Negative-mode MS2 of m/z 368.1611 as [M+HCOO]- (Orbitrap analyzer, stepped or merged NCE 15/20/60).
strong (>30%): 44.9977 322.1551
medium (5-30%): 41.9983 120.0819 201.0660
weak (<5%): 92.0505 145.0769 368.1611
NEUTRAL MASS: 323.1634
PRECURSOR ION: C20H22N3O4-
DIAGNOSTIC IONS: 41.9983 = cyanate
FORMULA: C19H21N3O2
SMILES: Cc1cc(C)cc(NC(=O)NC2CCN(c3ccccc3)C2=O)c1
NAME: 1-(3,5-DIMETHYLPHENYL)-3-(2-OXO-1-PHENYLPYRROLIDIN-3-YL)UREA
